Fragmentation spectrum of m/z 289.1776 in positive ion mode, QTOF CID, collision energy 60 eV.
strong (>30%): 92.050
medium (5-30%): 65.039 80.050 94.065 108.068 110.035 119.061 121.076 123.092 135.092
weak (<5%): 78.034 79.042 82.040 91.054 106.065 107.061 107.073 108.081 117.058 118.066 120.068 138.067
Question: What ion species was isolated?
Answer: [M+H]+
Question: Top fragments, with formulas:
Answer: 135.092 C8H11N2+; 123.092 C7H11N2+; 92.050 C6H6N+
Question: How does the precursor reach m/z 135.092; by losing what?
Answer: C6H10N4O
Question: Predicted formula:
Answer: C14H20N6O
Question: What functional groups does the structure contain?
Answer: aniline nitrogen; urea; pyridine; pyrazole
Question: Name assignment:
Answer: 1-{[2-(dimethylamino)pyridin-3-yl]methyl}-3-(1-ethyl-1H-pyrazol-4-yl)urea
Question: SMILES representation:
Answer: CCn1cc(NC(=O)NCc2cccnc2N(C)C)cn1
